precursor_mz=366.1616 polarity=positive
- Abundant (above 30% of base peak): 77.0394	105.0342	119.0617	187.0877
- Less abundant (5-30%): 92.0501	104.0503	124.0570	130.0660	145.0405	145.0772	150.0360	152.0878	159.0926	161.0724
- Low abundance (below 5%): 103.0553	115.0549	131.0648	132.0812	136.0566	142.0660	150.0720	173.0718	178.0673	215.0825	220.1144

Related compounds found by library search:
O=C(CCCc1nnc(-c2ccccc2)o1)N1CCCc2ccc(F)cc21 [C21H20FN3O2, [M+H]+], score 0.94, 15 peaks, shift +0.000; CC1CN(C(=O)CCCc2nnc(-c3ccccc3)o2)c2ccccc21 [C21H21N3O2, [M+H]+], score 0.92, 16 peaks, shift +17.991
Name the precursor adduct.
[M+H]+
Formula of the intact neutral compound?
C21H20FN3O2
Fragmentation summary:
178.0673 C10H9FNO+; 152.0878 C9H11FN+; 150.0720 C9H9FN+; 150.0360 C8H5FNO+; 124.0570 C7H7FN+
Loss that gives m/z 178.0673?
C11H12N2O
2D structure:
O=C(CCCc1nnc(-c2ccccc2)o1)N1CCCc2cccc(F)c21
MS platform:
Bruker timsTOF Pro 2
Which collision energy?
60 eV
CCS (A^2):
189.4
